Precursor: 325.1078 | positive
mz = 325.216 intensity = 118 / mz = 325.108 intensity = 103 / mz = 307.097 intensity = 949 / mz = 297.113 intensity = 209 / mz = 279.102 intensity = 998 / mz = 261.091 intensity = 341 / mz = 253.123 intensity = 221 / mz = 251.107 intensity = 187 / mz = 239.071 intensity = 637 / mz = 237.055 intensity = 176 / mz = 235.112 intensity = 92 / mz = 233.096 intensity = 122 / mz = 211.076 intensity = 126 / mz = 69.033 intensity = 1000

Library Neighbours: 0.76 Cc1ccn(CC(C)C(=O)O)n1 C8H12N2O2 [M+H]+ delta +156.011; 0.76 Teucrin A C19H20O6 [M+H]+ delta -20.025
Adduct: [M+H-2H2O]+
Candidate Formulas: C13H26Cl2N2O5 (-0.6 ppm), C11H26FN4O2PS2 (-0.6 ppm), C12H26ClFN4OS2 (-1.1 ppm), C19H20O7 (+2.1 ppm), C17H25FO3S2 (-3.5 ppm); 51 CHNOPSFCl formulas within 5 ppm
Formula: C19H20O7
Neutral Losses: H2O (water) to 307.097
Smiles: CC1CC(=O)C2C(O)(C1)CC(O)C13OC21C(=O)c1cccc(O)c1C3O
Instrument: Orbitrap ID-X
Collision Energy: NCE 30
